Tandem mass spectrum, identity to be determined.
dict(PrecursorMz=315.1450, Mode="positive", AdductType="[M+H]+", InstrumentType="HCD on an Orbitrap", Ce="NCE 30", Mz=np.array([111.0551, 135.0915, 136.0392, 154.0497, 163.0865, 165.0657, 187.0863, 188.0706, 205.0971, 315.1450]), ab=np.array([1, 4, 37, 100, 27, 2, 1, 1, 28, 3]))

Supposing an [M+H]+ ion, M works out to 315.1450 - 1.0073 = 314.1377 Da.
Got 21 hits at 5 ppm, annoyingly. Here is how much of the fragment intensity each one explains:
C14H20F2N4S +0.2 ppm, 52%
C16H18N4O3 -0.5 ppm, 100%
C13H19FN4O4 -4.2 ppm, 99%
Candidate C16H18N4O3 preferred (-0.5 ppm, RDBE 10); candidates such as C13H19FN4O4 achieve the same coverage only with more heteroatom kinds.
So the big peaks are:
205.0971 C11H13N2O2+, loss of C5H6N2O
163.0865 C9H11N2O+, loss of C7H8N2O2
136.0392 C7H6NO2+, loss of C9H13N3O
135.0915 C8H11N2+, loss of C8H8N2O3
Final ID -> Cc1ccc(OC2CCN(C(=O)c3cccn(C)c3=O)C2)nn1 | C16H18N4O3
